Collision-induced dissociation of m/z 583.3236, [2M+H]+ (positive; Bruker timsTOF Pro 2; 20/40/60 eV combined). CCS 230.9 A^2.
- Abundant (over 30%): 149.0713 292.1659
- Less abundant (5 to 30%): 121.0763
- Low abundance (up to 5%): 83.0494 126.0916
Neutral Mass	291.1583
Formula	C15H21N3O3
Fragments	292.1659 C15H22N3O3+; 149.0713 C8H9N2O+; 121.0763 C7H9N2+
Smiles	Cn1ncc(C(=O)N2CCOC3(CCOC3)C2)c1C1CC1
Name	9-(5-cyclopropyl-1-methyl-1H-pyrazole-4-carbonyl)-2,6-dioxa-9-azaspiro[4.5]decane
